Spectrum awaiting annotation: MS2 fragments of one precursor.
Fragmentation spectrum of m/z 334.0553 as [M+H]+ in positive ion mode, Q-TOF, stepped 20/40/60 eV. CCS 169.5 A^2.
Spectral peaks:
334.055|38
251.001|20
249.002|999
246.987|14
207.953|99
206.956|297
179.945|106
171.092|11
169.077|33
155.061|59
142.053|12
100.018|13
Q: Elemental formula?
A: C15H16BrN3O
Q: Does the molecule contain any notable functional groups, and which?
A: amide, aniline nitrogen, nitrile, benzene ring, pyrrolidine, aryl bromide
Q: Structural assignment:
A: N#Cc1ccc(N2CCCC2C(=O)NC2CC2)c(Br)c1
